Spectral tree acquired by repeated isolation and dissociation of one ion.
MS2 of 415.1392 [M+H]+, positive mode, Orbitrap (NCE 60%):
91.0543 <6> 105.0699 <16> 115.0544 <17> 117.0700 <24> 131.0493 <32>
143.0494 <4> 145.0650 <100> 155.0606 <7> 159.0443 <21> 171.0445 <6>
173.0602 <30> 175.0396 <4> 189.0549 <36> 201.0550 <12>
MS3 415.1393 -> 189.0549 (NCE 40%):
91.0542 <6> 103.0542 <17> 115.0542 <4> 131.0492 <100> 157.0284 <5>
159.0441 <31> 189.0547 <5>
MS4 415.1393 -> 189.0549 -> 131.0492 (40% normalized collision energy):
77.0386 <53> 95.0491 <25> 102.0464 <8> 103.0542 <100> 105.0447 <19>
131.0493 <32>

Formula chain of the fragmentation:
C22H23O8+ -(C11H14O5)-> C11H9O3+ -(C2H2O2)-> C9H7O+
formula	C22H22O8
smiles	COc1cc(C2c3cc4c(c(O)c3CC3COC(=O)C32)OCO4)cc(OC)c1OC
name	beta-Peltatin
reported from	Podophyllum peltatum, Sinopodophyllum hexandrum and 30 more
